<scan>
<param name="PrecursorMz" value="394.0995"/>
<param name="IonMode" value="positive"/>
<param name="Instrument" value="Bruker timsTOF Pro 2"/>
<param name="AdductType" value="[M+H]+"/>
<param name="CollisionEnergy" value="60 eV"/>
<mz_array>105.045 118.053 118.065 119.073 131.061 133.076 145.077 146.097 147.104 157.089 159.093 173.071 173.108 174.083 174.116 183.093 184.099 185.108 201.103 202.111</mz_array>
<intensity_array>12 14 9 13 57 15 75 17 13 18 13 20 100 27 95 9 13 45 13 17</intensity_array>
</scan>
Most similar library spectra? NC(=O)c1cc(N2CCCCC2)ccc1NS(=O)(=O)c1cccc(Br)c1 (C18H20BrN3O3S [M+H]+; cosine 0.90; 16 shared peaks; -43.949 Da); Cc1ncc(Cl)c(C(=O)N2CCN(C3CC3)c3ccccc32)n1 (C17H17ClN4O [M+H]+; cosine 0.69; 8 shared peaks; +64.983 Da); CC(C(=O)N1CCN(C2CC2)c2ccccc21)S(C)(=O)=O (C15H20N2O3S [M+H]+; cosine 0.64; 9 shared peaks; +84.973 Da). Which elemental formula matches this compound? C18H20ClN3O3S. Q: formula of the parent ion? C18H21ClN3O3S+. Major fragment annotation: 185.108 C12H13N2+; 174.116 C11H14N2+; 173.108 C11H13N2+; 173.071 C10H9N2O+; 157.089 C11H11N+; 145.077 C9H9N2+; 133.076 C8H9N2+; 118.053 C7H6N2+. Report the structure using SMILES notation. NC(=O)c1cc(N2CCCCC2)ccc1NS(=O)(=O)c1ccc(Cl)cc1.
